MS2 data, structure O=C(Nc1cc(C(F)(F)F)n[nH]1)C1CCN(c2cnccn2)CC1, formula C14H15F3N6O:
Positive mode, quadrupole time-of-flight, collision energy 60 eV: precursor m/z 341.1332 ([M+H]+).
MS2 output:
**30-100%** 108.0560, 134.0716, 79.0296
**5-30%** 81.0454, 107.0606, 162.1027, 132.0371, 93.0578, 120.0560, 133.0638, 117.0449, 158.0164, 146.0720, 160.0875, 172.0873, 82.0657
